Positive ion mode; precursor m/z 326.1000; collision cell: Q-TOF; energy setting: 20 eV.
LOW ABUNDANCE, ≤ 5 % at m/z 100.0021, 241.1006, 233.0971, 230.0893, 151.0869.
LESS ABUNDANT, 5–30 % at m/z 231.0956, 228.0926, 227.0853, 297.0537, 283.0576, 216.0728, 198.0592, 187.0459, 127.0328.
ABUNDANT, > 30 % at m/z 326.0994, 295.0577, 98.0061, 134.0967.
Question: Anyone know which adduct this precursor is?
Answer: [M+H]+
Question: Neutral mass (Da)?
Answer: 325.0919
Question: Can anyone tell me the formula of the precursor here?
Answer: C14H20N3O2S2+
Question: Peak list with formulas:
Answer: 295.0577 C13H15N2O2S2+, 134.0967 C9H12N+, 98.0061 C4H4NS+
Question: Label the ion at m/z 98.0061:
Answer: C4H4NS+
Question: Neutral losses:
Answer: CH5N (methylamine) to 295.0577
Question: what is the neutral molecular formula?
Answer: C14H19N3O2S2
Question: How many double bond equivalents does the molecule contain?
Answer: 7
Question: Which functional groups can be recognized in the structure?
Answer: aniline nitrogen; sulfonamide; benzene ring; thiazole
Question: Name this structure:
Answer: 3-(dimethylamino)-N,4-dimethyl-N-[(1,3-thiazol-2-yl)methyl]benzene-1-sulfonamide
Question: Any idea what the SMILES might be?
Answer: C(c1nccs1)N(C)S(=O)(=O)c1ccc(C)c(N(C)C)c1
